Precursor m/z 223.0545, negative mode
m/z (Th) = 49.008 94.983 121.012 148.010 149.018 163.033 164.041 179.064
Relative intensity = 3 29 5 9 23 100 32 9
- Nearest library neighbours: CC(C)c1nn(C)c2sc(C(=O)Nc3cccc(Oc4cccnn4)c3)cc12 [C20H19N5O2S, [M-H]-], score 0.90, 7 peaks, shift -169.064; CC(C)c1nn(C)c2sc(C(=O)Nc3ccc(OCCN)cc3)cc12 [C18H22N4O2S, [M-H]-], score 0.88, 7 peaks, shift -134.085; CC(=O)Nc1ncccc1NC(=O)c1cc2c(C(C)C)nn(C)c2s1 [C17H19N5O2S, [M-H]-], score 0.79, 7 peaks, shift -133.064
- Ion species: [M-H]-
- What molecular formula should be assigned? C10H12N2O2S
- Structural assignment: CC(C)c1nn(C)c2sc(C(=O)O)cc12
- Instrument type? Orbitrap ID-X
- Collision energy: NCE 60%
